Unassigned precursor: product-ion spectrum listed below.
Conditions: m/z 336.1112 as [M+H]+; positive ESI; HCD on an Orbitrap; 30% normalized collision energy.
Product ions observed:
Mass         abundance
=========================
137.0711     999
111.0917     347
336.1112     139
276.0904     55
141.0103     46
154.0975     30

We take [M+H]+, so the intact neutral weighs 336.1112 - 1.0073 = 335.1039 Da.
34 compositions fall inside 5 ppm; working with C16H18ClN3O3 (+0.8 ppm; RDBE 9).
Subformula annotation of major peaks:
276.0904 C14H15ClN3O+, loss of acetic acid (C2H4O2)
154.0975 C7H12N3O+, loss of C9H7ClO2
137.0711 C7H9N2O+, loss of C9H10ClNO2
111.0917 C6H11N2+, loss of C10H8ClNO3
Substructures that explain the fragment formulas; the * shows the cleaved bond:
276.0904 *C(NC(=O)c1c(C)nn(C)c1C)c1cccc(Cl)c1
154.0975 *NC(=O)c1c(C)nn(C)c1C
137.0711 *C(=O)c1c(C)nn(C)c1C
111.0917 *c1c(C)nn(C)c1C
Annotated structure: 3-(3-chlorophenyl)-3-[(1,3,5-trimethyl-1H-pyrazol-4-yl)formamido]propanoic acid (C16H18ClN3O3), Cc1nn(C)c(C)c1C(=O)NC(CC(=O)O)c1cccc(Cl)c1
